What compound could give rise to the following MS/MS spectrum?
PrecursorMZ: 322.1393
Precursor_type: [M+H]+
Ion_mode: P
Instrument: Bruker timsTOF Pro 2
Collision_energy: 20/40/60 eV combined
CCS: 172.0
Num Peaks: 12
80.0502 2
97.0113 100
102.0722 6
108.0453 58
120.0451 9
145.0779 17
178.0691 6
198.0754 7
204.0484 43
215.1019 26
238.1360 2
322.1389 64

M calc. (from [M+H]+): 322.1393 - 1.0073 = 321.1320 Da
Taking C16H20FN3OS from the 42 candidates at 10 ppm (+2.8 ppm error, RDBE 8).
Fragment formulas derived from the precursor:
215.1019 C10H16FN2S+, loss of C6H5NO
204.0484 C11H10NOS+, loss of C5H11FN2
198.0754 C10H13FNS+, loss of C6H8N2O
145.0779 C6H10FN2O+, loss of C10H11NS
120.0451 C7H6NO+, loss of C9H15FN2S
108.0453 C6H6NO+, loss of C10H15FN2S
102.0722 C5H9FN+, loss of C11H12N2OS
Product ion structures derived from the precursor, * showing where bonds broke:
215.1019 *NCC1CC(F)CN1Cc1cccs1
198.0754 *CC1CC(F)CN1Cc1cccs1
145.0779 *C(=O)NCC1CC(F)CN1*
108.0453 *C(=O)c1cc[nH]c1C
Pretty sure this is Cc1[nH]ccc1C(=O)NCC1CC(F)CN1Cc1cccs1 - formula checks out as C16H20FN3OS.
